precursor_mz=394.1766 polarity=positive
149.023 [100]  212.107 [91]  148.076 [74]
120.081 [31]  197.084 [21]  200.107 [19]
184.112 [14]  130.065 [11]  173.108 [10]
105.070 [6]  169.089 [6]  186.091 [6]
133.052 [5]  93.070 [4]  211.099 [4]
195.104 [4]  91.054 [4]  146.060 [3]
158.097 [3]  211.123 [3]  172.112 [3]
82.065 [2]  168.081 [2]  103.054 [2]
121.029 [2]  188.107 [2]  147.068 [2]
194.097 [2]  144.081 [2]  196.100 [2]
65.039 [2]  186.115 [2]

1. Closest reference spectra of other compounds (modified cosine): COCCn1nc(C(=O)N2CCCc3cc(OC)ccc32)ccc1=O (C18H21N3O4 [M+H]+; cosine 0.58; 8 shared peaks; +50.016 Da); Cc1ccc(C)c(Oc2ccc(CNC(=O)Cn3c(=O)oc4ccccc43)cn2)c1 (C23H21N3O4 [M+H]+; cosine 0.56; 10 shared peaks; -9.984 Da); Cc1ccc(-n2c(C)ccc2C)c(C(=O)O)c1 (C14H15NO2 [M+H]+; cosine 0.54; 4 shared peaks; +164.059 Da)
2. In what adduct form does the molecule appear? [M+H]+
3. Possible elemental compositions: C22H23N3O4 (+1.2 ppm), C19H30ClF2NOS (-2.9 ppm), C14H27F4N3O3S (-4.1 ppm), C13H30Cl2FN5O3 (-4.2 ppm); 47 CHNOPSFCl formulas within 5 ppm
4. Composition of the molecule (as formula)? C22H23N3O4
5. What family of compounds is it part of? N-acylpiperidines
6. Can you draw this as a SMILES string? Cc1ccc2c(c1)C(=O)NC1(CCN(C(=O)c3ccc4c(c3)OCO4)CC1)N2C
7. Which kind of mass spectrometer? Orbitrap ID-X
8. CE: NCE 60
